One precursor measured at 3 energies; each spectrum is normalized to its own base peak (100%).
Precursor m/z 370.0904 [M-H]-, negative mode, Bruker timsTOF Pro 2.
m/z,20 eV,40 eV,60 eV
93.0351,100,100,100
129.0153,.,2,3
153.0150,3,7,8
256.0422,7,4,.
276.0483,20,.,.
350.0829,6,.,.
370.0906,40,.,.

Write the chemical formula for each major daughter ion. 276.0483 C14H8F2NO3-; 93.0351 C6H5O-
Formula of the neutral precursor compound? C20H15F2NO4
Best-matching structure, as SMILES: O=C(NC1COc2cc(F)cc(F)c21)c1occc1COc1ccccc1
